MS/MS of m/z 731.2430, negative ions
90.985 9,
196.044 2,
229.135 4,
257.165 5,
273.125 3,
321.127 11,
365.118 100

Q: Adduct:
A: [2M-H]-
Q: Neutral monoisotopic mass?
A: 366.1249
Q: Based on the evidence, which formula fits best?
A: C17H22N2O5S
Q: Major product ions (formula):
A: 365.118 C17H21N2O5S-, 229.135 C14H17N2O-, 90.985 C2H3O2S-
Q: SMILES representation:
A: O=C(NC1(C(=O)O)CCCCC1)c1cccc(N2CCCS2(=O)=O)c1
Q: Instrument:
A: Bruker timsTOF Pro 2
Q: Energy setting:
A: 60 eV
Q: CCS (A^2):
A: 251.5
